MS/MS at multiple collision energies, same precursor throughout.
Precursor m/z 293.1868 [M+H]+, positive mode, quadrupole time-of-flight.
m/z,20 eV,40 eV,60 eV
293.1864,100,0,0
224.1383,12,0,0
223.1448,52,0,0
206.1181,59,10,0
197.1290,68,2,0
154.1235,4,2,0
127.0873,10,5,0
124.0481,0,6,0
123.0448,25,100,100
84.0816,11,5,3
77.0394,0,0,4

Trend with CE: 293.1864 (C16H25N2O3+) dominant early, 123.0448 (C7H7O2+) dominant late.
Assign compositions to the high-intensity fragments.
223.1448 C12H19N2O2+, 206.1181 C12H16NO2+, 197.1290 C10H17N2O2+, 127.0873 C6H11N2O+, 123.0448 C7H7O2+, 84.0816 C5H10N+
What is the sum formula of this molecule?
C16H24N2O3
SMILES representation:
Cc1coc(C(=O)N2CCCC(NC(=O)C(C)C)C2)c1C
